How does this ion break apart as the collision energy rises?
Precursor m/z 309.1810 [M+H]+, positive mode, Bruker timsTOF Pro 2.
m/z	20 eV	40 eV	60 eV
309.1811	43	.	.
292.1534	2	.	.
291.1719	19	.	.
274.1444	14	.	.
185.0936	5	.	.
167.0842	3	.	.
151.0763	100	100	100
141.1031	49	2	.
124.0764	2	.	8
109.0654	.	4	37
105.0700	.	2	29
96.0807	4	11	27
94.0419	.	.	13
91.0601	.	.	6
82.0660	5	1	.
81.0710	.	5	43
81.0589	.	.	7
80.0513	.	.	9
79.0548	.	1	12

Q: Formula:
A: C16H24N2O4
Q: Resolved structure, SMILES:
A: C1CCC(O)(CC(N)=O)CN1C(=O)c1cc(C(C)C)oc1C
